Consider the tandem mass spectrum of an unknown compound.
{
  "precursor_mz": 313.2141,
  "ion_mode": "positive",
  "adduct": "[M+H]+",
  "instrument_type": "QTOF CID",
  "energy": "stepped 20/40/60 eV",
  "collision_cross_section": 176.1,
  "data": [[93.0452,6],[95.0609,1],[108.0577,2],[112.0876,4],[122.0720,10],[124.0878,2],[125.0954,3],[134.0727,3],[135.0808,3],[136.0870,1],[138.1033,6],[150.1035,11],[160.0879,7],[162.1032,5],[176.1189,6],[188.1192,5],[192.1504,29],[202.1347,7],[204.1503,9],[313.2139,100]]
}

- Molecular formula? C17H24N6
- Identify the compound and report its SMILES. Cc1nccnc1N1CC(c2nc(C(C)C)n[nH]2)C(C2CC2)C1
